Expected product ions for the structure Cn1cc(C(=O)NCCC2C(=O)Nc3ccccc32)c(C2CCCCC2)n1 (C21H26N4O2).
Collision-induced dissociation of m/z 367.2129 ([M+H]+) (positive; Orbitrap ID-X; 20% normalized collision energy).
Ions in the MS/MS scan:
Big peaks: 191.118 [C11H15N2O+] | Mid-size peaks: 159.092 [C10H11N2+] 165.139 [C10H17N2+] | Small peaks: 203.082 [C11H11N2O2+] 367.212 [C21H27N4O2+]
